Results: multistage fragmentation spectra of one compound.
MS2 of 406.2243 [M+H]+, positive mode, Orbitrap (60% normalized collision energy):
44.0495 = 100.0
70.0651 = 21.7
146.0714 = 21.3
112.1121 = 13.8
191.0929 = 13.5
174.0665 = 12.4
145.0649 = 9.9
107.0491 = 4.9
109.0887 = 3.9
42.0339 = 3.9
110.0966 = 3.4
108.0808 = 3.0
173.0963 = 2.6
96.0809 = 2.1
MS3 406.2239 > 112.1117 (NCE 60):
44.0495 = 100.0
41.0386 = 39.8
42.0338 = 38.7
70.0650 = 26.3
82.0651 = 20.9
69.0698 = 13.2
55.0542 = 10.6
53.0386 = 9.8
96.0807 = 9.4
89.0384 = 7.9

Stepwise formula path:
C23H28N5O2+ -(C16H14N4O2)-> C7H14N+
FORMULA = C23H27N5O2
SMILES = C1CC2(CCN1C)CC(NC(=O)c1cc(C)nc3n[nH]c(C)c13)c1ccccc1O2
